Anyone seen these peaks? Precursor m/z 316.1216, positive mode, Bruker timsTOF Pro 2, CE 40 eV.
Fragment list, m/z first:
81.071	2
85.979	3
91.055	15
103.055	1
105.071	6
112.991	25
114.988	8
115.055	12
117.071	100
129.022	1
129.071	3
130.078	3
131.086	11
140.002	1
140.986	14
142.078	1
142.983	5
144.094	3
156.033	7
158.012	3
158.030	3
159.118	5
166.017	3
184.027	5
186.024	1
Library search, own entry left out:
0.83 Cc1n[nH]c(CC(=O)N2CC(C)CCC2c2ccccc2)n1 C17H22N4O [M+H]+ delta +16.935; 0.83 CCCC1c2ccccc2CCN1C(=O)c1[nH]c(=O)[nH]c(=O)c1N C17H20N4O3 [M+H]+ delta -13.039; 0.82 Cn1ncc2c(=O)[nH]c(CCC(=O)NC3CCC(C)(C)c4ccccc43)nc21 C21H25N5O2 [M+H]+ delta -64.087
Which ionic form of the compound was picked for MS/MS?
[M+H]+
Enter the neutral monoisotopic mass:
315.1138
Formula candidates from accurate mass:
C17H18ClN3O (+1.5 ppm), C15H23ClNO2P (-3.7 ppm), C10H12F3N9 (-7.8 ppm); 43 CHNOPSFCl formulas within 10 ppm
What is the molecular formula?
C17H18ClN3O
Suggested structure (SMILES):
N1(C(=O)c2ncncc2Cl)C(C)CC(c2ccccc2)C1C
Best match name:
5-chloro-4-(2,5-dimethyl-3-phenylpyrrolidine-1-carbonyl)pyrimidine
